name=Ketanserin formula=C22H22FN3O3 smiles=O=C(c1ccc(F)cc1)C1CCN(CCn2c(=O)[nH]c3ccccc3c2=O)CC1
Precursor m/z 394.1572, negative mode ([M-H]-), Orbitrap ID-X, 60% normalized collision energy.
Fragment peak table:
BEGIN PEAKS
[41.9982,51] CNO-
[116.0376,18] C7H4N2-
[118.0295,16]
[145.0403,16] C8H5N2O-
[160.0274,27] C8H4N2O2-
[161.0351,100] C8H5N2O2-
[174.0430,25] C9H6N2O2-
[187.0509,6] C10H7N2O2-
[188.0573,3]
[204.0776,12] C10H10N3O2-
[216.0767,3] C11H10N3O2-
END PEAKS
